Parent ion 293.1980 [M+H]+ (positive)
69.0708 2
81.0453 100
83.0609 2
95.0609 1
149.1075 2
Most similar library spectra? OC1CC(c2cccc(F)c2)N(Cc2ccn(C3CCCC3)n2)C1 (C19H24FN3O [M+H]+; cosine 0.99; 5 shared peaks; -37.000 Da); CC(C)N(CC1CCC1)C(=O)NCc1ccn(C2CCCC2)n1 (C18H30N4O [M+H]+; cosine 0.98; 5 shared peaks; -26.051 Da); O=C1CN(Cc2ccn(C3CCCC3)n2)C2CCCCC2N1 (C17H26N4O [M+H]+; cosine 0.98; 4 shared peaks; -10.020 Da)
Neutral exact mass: 292.1899
What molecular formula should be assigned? C15H24N4O2
Interpreted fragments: 81.0453 C4H5N2+
Key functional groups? amide; methoxy; tertiary amine; pyrrolidine; pyrazole
Enter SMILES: COC1CC(C(N)=O)N(Cc2ccn(C3CCCC3)n2)C1
Which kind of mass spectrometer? Bruker timsTOF Pro 2
Collision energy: 60 eV
